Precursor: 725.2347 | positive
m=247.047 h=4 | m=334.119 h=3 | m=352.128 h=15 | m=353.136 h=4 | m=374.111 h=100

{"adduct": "[2M+Na]+", "neutral_mass": "351.1230", "formula": "C16H18FN3O5", "instrument": "Bruker timsTOF Pro 2", "collision_energy": "40 eV", "ccs": "247.2"}
